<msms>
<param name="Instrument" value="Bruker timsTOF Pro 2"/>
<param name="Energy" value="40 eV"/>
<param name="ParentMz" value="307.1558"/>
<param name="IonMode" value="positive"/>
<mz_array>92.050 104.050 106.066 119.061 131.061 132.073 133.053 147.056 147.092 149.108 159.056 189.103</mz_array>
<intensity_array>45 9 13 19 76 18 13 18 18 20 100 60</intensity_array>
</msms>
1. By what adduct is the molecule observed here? [M+H]+
2. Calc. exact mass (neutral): 306.1481
3. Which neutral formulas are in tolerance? C18H18N4O (+1.5 ppm), C8H16F2N10O (+2.8 ppm), C10H22N6O3S (+3.6 ppm), C12H23ClN4O3 (+8.7 ppm); 28 CHNOPSFCl formulas within 10 ppm
4. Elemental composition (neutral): C18H18N4O
5. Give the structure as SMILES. O=C(Cn1cnc2ccccc21)N(Cc1ccccn1)C1CC1
6. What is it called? 2-(1H-1,3-benzodiazol-1-yl)-N-cyclopropyl-N-[(pyridin-2-yl)methyl]acetamide
